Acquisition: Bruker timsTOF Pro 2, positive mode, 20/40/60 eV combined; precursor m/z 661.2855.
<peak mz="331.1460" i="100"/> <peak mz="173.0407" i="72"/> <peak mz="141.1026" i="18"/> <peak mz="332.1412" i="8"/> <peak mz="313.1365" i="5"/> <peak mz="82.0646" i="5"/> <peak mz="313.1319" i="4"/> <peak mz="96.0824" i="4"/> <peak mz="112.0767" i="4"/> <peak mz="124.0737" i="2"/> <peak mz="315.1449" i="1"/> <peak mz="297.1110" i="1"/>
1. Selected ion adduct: [2M+H]+
2. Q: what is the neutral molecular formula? C18H19FN2O3
3. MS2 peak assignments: 141.1026 C7H13N2O+, 112.0767 C6H10NO+, 96.0824 C6H10N+, 82.0646 C5H8N+
4. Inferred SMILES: NC(=O)CC1(O)CCCN(C(=O)c2ccc(F)c3ccccc23)C1
